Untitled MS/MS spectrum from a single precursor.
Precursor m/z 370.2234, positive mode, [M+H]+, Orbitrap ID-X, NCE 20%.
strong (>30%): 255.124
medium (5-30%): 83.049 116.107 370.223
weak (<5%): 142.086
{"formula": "C20H27N5O2", "smiles": "CN(C(=O)N1CCC(c2nc(-c3ccccc3)n[nH]2)CC1)C1CCOCC1"}
